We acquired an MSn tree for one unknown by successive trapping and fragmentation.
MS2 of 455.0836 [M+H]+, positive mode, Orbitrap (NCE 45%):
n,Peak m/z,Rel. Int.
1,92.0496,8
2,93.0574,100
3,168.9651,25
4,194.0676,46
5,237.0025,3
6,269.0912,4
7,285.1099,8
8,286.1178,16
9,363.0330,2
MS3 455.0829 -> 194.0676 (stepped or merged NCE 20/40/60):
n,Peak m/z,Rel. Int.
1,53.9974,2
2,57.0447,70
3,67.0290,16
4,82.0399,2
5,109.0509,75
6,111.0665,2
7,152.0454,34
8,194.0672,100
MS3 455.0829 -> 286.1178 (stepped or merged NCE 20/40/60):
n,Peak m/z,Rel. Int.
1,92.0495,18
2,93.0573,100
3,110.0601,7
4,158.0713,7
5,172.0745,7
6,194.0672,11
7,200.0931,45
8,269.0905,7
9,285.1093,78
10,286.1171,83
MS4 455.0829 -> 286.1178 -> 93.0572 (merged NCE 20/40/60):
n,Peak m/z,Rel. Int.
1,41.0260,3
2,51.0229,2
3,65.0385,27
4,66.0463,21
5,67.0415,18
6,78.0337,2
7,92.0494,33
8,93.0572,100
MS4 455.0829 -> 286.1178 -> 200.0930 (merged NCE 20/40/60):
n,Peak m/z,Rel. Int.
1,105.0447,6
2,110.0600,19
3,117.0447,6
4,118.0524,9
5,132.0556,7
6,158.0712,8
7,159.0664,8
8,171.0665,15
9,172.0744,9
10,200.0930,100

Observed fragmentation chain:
C20H20BrN6O2+ -(C13H12BrN)-> C7H8N5O2+
C20H20BrN6O2+ -(C7H6Br)-> C13H14N6O2+ -(C7H7N5O2)-> C6H7N+
formula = C20H19BrN6O2
class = Purines and purine derivatives
smiles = Cn1c(=O)c2c(nc(NCc3cccnc3)n2Cc2cccc(Br)c2)n(C)c1=O
